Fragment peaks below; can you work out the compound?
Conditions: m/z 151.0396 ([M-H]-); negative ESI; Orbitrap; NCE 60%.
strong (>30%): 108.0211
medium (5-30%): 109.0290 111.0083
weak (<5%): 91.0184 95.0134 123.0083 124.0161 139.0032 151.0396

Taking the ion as [M-H]-, the neutral mass is 151.0396 + 1.0073 = 152.0469 Da.
Filtering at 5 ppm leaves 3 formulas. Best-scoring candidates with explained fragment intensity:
C6H10F2S -1.7 ppm, 9%
C3H9ClN4O +2.6 ppm, 0%
C8H8O3 -3.1 ppm, 99%
Alternative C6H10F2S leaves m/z 108.0211 unexplained; C8H8O3 annotates it as C6H4O2-.
The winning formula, C8H8O3, shows a -3.1 ppm deviation and RDBE 5.
What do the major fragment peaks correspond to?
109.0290 C6H5O2-, loss of C2H2O
108.0211 C6H4O2-, loss of C2H3O
91.0184 C6H3O-, loss of C2H4O2
This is 3',4'-Dihydroxyacetophenone (C8H8O3): CC(=O)c1ccc(O)c(O)c1
Some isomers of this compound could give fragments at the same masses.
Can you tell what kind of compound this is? Organooxygen compounds / Carbonyl compounds
Q: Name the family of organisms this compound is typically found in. Pinaceae
